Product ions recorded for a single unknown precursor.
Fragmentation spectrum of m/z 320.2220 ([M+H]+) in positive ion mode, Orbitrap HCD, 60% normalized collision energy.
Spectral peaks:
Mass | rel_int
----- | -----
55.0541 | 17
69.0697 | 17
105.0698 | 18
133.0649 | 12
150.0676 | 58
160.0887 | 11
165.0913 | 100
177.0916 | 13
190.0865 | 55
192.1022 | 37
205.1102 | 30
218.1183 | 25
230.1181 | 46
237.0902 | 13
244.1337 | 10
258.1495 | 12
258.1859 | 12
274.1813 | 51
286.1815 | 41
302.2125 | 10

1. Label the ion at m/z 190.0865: C11H12NO2+
2. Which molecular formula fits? C19H29NO3
3. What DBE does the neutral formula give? 6
4. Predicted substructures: alcohol; methoxy; tertiary amine; benzene ring; piperidine
5. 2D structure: COc1cc2c(cc1OC)C1CC(O)C(CC(C)C)CN1CC2
